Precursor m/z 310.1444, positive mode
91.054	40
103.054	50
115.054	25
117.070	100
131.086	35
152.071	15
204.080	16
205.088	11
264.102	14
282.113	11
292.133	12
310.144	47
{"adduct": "[M+H]+", "formula": "C19H19NO3", "fragments": "131.086 C10H11+; 117.070 C9H9+; 115.054 C9H7+; 103.054 C8H7+; 91.054 C7H7+", "smiles": "COC(=O)c1ccc(NC(=O)C2(c3ccccc3)CCC2)cc1", "instrument": "Bruker timsTOF Pro 2", "collision_energy": "20/40/60 eV combined", "ccs": "177.7"}
